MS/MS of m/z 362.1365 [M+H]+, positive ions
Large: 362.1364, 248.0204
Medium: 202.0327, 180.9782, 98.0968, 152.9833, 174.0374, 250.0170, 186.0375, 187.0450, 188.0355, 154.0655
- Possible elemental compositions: C18H23N3OS2 (+2.7 ppm), C15H19ClF3N5 (+3.1 ppm), C13H25ClFNO7 (-3.1 ppm), C18H17F6N (+7.5 ppm), C17H22F3NO2S (-8.6 ppm); 85 CHNOPSFCl formulas within 10 ppm
- Formula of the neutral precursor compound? C18H23N3OS2
- Rings/DBs: 9
- Functional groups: amide; tertiary amine; thioether; piperidine; thiophene
- Enter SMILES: CN1CCC(NC(=O)c2c(-n3cccc3)sc3c2CCSC3)CC1
- What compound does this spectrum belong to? N-(1-methylpiperidin-4-yl)-2-(1H-pyrrol-1-yl)-4H,5H,7H-thieno[2,3-c]thiopyran-3-carboxamide
- Instrument: Bruker timsTOF Pro 2
- Which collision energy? stepped 20/40/60 eV
- Collision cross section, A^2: 187.4
